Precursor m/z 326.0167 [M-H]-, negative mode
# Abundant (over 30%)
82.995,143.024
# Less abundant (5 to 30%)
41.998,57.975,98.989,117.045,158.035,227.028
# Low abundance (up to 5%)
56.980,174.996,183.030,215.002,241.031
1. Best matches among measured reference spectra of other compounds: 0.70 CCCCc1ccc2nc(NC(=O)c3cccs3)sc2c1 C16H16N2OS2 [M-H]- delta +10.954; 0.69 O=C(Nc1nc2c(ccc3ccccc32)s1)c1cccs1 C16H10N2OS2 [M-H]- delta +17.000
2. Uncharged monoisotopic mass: 327.0249
3. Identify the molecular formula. C14H9N5OS2
4. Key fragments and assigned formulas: 82.995 C4H3S-, 41.998 CNO-
5. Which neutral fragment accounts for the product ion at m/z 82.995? C10H5N5OS
6. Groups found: amide, benzene ring, thiophene
7. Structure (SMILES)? O=C(Nc1ccc(-c2nn3cnnc3s2)cc1)c1cccs1
8. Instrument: Orbitrap ID-X
9. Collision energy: 60% (normalized)
